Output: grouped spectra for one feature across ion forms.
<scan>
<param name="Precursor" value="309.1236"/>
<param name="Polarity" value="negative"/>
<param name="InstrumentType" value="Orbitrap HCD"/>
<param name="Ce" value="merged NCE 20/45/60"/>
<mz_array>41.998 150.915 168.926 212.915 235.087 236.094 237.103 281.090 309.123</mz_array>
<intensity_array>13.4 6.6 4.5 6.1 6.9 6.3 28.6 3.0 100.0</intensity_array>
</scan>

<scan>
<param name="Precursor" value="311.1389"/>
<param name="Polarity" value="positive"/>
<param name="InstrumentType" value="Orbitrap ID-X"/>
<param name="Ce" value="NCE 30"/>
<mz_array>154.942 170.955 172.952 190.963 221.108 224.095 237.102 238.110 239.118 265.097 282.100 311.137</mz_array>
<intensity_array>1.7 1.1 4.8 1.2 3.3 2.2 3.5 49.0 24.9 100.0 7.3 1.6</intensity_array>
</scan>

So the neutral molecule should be 310.1309 from 309.1236 as [M-H]-; 310.1316 from 311.1389 as [M+H]+.
Q: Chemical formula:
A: C18H18N2O3
Q: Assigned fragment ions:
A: from the [M+H]+ precursor, 282.100 C16H14N2O3+; 265.097 C16H13N2O2+; 239.118 C15H15N2O+; 238.110 C15H14N2O+; 237.102 C15H13N2O+
Q: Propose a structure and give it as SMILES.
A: CCOC(=O)c1c(C)[nH]c(C=C2C(=O)Nc3ccccc32)c1C
Q: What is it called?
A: VEGF Receptor 2 Kinase Inhibitor I
